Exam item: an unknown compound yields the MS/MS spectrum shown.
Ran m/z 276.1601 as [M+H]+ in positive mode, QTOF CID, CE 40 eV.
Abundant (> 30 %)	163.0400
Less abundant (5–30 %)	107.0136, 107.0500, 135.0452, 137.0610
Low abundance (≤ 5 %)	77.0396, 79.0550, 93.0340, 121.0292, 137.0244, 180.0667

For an [M+H]+ ion, the uncharged species has mass 276.1601 - 1.0073 = 275.1528 Da.
For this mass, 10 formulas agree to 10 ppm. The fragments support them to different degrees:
C16H21NO3 +2.5 ppm, 100%
C14H23F2NS +3.3 ppm, 75%
C10H22N5O2P +6.2 ppm, 13%
In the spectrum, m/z 107.0136 is attributed to C6H3O2+ from C16H21NO3, which C14H23F2NS cannot reproduce.
Given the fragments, C16H21NO3 is the most plausible formula (+2.5 ppm; RDBE 7).
MS2 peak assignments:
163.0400 C9H7O3+, loss of C7H15N
137.0610 C8H9O2+, loss of C8H13NO
135.0452 C8H7O2+, loss of C8H15NO
107.0500 C7H7O+, loss of C9H15NO2
107.0136 C6H3O2+, loss of C10H19NO
The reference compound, CCCC1(CNC(=O)c2cccc3c2OCCO3)CC1, has the formula C16H21NO3.
